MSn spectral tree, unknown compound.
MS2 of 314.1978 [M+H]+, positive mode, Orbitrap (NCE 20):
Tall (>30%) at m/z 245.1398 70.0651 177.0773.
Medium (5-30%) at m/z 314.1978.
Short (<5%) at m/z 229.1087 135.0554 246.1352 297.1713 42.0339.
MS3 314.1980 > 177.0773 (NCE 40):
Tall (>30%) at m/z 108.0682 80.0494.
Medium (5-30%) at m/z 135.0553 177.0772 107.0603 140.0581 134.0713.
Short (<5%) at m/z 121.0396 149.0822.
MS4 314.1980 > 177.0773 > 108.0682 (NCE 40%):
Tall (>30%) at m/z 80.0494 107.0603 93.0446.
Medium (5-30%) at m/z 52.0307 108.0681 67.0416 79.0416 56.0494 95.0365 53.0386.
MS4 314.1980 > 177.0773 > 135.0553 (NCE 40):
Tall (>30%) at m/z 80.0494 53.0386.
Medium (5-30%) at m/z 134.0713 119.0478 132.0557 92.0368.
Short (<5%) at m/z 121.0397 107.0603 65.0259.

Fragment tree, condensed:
C17H24N5O+ -(C9H15N)-> C8H9N4O+ -(C2HN2O)-> C6H8N2+
C17H24N5O+ -(C9H15N)-> C8H9N4O+ -(CH2N2)-> C7H7N2O+
Question: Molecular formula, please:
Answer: C17H23N5O
Question: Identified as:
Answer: 4-[3-(1-aminocyclobutyl)-1,2,4-oxadiazol-5-yl]-N-cyclopentyl-N-methylpyridin-2-amine
Question: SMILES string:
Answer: CN(c1cc(-c2nc(C3(N)CCC3)no2)ccn1)C1CCCC1
